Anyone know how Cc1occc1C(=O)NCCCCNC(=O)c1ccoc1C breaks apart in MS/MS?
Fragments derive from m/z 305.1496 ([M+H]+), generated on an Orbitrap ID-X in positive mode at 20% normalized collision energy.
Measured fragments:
#Mass	Rel. Int.	ion
109.0283	100	C6H5O2+
223.1081	51	C11H15N2O3+
180.1021	47	C10H14NO2+
305.1499	29	C16H21N2O4+
72.0806	23	C4H10N+
179.1180	6	C10H15N2O+
